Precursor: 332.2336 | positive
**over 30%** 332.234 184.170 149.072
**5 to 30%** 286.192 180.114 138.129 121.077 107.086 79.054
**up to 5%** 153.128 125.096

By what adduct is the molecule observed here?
[M+H]+
Neutral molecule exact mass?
331.2260
Formula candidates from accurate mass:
C12H29N9S (-1.0 ppm), C19H29N3O2 (+1.0 ppm), C12H26FN9O (+5.7 ppm), C16H33N3O2S (-9.1 ppm), C15H25N9 (+9.2 ppm); 13 CHNOPSFCl formulas within 10 ppm
Give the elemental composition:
C19H29N3O2
What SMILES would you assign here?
CCOC1CC(N(C)C(=O)C2CC2c2cnn(C)c2)C12CCCC2
Name:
N-{3-ethoxyspiro[3.4]octan-1-yl}-N-methyl-2-(1-methyl-1H-pyrazol-4-yl)cyclopropane-1-carboxamide
Instrument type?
Bruker timsTOF Pro 2
Collision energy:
20 eV
CCS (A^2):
185.6
